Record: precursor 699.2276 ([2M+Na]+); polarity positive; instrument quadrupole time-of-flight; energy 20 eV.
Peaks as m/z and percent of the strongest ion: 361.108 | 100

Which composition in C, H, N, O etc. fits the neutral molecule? C18H15FN4O2
Precursor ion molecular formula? C36H30F2N8NaO4+
